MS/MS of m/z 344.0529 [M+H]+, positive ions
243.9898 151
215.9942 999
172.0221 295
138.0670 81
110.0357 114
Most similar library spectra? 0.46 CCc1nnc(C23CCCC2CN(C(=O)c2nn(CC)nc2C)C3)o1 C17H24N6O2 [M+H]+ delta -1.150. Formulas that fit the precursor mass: C16H13N3O2S2 (+2.1 ppm), C9H13F3N5O2PS (-6.8 ppm), C8H16ClF2NO9 (-7.4 ppm); 111 CHNOPSFCl formulas within 10 ppm. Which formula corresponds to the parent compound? C16H13N3O2S2. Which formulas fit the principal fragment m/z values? 243.9898 C12H6NOS2+, 215.9942 C11H6NS2+. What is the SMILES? O=C1CN(C(=O)c2ccc(-c3nc4ccccc4s3)s2)CCN1. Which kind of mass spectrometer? Bruker timsTOF Pro 2. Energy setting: 60 eV. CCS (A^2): 181.6.
